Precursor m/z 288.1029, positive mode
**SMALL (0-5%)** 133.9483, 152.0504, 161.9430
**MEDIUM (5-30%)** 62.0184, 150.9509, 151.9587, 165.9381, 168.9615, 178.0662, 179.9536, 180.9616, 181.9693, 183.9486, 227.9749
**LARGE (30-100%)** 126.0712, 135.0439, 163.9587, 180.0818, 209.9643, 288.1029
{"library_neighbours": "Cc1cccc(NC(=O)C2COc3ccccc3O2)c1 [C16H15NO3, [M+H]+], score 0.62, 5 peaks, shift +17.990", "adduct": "[M+H]+", "formula": "C16H14FNO3", "fragments": "180.0818 C10H11FNO+; 135.0439 C8H7O2+; 126.0712 C7H9FN+", "smiles": "CN(C(=O)C1COc2ccccc2O1)c1ccc(F)cc1", "instrument": "Orbitrap ID-X", "collision_energy": "20% (normalized)"}
